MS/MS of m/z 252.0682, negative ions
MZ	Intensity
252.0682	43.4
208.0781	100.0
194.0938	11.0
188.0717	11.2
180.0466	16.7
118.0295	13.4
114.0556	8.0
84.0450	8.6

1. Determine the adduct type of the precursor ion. [M-H]-
2. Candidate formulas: C12H12FNO4 (+1.7 ppm), C9H17Cl2N3O (+2.4 ppm), C13H8FN5 (-3.5 ppm), C7H16ClN5OS (-3.7 ppm); 9 CHNOPSFCl formulas within 5 ppm
3. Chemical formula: C12H12FNO4
4. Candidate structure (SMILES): C1CCOC1C(=O)Nc1cc(C(=O)O)ccc1F
5. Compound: 4-fluoro-3-[(2S)-oxolane-2-amido]benzoic acid
6. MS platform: Orbitrap ID-X
7. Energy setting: merged NCE 20/30/60
